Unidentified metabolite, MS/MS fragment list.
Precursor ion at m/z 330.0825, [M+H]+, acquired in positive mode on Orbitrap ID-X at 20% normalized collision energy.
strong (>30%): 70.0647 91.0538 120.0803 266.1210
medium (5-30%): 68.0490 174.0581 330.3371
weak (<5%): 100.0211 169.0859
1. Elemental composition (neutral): C14H19NO4S2
2. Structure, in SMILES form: COC(=O)CSC1CCN(S(=O)(=O)Cc2ccccc2)C1
